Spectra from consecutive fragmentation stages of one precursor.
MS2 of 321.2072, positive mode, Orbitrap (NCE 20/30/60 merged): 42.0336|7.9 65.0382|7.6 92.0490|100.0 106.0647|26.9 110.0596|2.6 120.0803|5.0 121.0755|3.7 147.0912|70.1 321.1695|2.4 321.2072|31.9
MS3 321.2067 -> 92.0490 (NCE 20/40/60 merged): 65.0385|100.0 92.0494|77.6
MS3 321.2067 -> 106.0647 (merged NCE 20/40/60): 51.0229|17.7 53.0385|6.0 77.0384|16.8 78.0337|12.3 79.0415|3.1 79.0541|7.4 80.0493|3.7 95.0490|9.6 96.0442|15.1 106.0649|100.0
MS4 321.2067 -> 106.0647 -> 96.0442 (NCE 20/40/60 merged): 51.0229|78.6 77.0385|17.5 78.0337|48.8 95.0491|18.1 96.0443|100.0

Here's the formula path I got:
C20H25N4+ -(C14H19N3)-> C6H6N+
C20H25N4+ -(C13H17N3)-> C7H8N+
adduct: [M+H]+
formula: C20H24N4
smiles: CC(C)(C)c1nc2ccccc2n1C1CN(Cc2cccnc2)C1
